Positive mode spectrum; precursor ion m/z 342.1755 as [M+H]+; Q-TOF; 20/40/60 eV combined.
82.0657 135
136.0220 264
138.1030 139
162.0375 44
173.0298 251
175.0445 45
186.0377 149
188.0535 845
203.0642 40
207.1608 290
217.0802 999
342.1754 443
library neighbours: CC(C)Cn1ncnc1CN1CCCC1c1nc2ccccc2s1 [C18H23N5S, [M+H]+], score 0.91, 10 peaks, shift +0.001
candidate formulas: C18H23N5S (+2.4 ppm), C14H31NO4S2 (-3.6 ppm), C14H29ClFN3OS (-6.3 ppm), C17H22F3N3O (-9.6 ppm); 39 CHNOPSFCl formulas within 10 ppm
formula: C18H23N5S
fragments: 217.0802 C12H13N2S+, 207.1608 C11H19N4+, 188.0535 C11H10NS+, 186.0377 C11H8NS+, 173.0298 C10H7NS+, 138.1030 C7H12N3+, 136.0220 C7H6NS+, 82.0657 C5H8N+
groups: tertiary amine, benzene ring, pyrrolidine, thiazole
smiles: CCCn1c(C)nnc1CN1CCCC1c1nc2ccccc2s1
